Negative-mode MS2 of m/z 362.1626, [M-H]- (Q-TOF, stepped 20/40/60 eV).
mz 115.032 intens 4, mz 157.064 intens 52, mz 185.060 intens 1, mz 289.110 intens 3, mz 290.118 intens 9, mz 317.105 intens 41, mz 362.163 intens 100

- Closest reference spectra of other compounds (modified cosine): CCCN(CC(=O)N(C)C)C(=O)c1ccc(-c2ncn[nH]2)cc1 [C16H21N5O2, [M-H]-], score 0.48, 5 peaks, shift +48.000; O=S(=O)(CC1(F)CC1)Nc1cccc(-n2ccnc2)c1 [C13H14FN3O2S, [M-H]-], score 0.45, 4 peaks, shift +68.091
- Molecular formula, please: C20H21N5O2
- Putative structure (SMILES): Cc1nnc(-c2ccc(C(=O)Nc3ccc(CC(=O)N(C)C)cc3)cc2)[nH]1
